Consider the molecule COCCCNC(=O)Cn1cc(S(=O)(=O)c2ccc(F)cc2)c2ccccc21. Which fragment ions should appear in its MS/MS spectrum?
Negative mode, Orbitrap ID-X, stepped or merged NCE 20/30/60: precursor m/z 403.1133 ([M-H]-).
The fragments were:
158.992 100 C6H4FO2S-
95.030 33 C6H4F-
288.049 22 C15H11FNO2S-
403.113 15 C20H20FN2O4S-
274.034 3 C14H9FNO2S-
